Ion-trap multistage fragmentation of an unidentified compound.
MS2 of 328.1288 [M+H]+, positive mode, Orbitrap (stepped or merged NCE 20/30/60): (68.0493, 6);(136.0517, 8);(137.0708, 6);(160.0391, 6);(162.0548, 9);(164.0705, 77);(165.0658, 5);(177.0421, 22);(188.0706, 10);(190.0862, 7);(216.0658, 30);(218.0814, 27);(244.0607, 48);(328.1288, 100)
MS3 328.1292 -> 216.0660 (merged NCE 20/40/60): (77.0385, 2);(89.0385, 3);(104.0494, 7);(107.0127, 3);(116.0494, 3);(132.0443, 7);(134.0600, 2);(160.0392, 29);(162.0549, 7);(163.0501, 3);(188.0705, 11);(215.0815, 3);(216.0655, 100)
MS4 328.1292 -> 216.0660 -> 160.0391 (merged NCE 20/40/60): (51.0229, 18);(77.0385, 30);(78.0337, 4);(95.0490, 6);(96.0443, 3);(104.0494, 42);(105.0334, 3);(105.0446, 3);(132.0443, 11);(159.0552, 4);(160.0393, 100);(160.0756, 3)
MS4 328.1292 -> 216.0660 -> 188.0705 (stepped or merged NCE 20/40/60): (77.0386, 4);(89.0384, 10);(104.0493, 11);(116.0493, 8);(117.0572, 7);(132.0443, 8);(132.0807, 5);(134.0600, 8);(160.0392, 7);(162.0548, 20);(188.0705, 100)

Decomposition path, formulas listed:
C17H18N3O4+ -(C5H8N2O)-> C12H10NO3+ -(C3H4O)-> C9H6NO2+
C17H18N3O4+ -(C5H8N2O)-> C12H10NO3+ -(CO)-> C11H10NO2+
1. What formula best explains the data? C17H17N3O4
2. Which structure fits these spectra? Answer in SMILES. O=C1CC(c2nc(C3CC3)no2)CN1c1ccc2c(c1)OCCO2
3. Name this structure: 4-(3-cyclopropyl-1,2,4-oxadiazol-5-yl)-1-(2,3-dihydro-1,4-benzodioxin-6-yl)pyrrolidin-2-one
